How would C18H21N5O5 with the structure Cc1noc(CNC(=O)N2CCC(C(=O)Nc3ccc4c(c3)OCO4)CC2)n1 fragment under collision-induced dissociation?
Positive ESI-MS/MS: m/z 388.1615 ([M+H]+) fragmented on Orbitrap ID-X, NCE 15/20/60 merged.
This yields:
m_z 55.0540 relInt 4, m_z 56.0492 relInt 9, m_z 67.0539 relInt 11, m_z 69.0695 relInt 5, m_z 84.0804 relInt 43, m_z 94.0648 relInt 6, m_z 110.0597 relInt 2, m_z 112.0756 relInt 100, m_z 136.0390 relInt 27, m_z 232.0971 relInt 6, m_z 249.1236 relInt 62, m_z 275.1030 relInt 21, m_z 293.1137 relInt 9, m_z 388.1613 relInt 8
